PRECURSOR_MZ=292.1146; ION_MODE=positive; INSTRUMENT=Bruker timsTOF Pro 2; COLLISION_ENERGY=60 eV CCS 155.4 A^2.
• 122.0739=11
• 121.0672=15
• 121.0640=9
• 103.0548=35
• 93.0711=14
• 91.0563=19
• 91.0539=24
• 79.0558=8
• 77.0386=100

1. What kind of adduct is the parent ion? [M+H]+
2. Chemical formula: C13H16F3NO3
3. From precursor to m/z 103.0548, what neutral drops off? C5H10F3NO3
4. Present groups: amide; furan; trifluoromethyl
5. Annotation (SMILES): CC(OCC(F)(F)F)C(=O)NC1CCCc2occc21
